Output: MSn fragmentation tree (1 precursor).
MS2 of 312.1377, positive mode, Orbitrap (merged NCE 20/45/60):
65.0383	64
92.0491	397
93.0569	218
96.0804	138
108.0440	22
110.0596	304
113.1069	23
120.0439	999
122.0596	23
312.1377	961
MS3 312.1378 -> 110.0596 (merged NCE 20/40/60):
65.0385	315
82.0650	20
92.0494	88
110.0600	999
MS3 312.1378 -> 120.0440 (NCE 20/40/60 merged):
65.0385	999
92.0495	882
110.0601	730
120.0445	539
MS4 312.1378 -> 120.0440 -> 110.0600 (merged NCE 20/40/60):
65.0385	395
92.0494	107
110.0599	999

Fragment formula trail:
C14H22N3O3S+ -(C8H14N2O2S)-> C6H8NO+
C14H22N3O3S+ -(C7H16N2O2S)-> C7H6NO+
adduct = [M+H]+
formula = C14H21N3O3S
smiles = Cc1ncccc1C(=O)NCC1CCN(S(C)(=O)=O)CC1
